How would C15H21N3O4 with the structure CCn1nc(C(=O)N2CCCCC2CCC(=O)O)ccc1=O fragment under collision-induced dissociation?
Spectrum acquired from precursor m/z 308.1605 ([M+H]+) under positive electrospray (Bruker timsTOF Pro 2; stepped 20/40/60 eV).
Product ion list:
308.161:335 290.151:206 272.140:33 151.051:999 140.108:78 123.081:75 95.086:35 95.014:195
